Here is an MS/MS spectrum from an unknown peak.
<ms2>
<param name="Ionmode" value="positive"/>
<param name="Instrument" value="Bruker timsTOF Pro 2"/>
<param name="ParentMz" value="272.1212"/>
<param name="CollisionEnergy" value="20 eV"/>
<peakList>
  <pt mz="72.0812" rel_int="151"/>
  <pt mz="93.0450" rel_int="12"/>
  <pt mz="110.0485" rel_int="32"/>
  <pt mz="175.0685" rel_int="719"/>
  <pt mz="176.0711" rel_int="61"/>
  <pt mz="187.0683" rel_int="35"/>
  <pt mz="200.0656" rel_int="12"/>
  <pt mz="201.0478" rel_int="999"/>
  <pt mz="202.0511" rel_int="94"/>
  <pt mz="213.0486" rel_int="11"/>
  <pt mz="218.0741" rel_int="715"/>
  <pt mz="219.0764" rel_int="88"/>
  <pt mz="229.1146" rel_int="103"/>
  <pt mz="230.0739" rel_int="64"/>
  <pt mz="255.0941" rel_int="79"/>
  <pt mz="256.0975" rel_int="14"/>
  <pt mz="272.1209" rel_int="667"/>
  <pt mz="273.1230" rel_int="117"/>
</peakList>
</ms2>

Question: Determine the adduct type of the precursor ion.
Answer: [M+H]+
Question: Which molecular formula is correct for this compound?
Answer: C12H15F2N3O2
Question: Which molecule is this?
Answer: 3-(cyclopropylmethyl)-1-[6-(2,2-difluoroethoxy)pyridin-2-yl]urea
Question: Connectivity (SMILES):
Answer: O=C(NCC1CC1)Nc1cccc(OCC(F)F)n1
